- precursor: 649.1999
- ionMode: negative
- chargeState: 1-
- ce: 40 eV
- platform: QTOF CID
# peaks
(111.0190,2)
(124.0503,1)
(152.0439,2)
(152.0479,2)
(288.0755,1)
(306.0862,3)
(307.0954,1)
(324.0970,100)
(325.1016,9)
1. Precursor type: [2M-H]-
2. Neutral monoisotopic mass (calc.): 325.1038
3. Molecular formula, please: C15H14F3N3O2
4. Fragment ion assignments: 324.0970 C15H13F3N3O2-; 306.0862 C15H11F3N3O-
5. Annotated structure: OC1CC(c2ccc(C(F)(F)F)cc2)N(C(=O)c2cc[nH]n2)C1
6. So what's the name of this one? 1-(1H-pyrazole-3-carbonyl)-5-[4-(trifluoromethyl)phenyl]pyrrolidin-3-ol
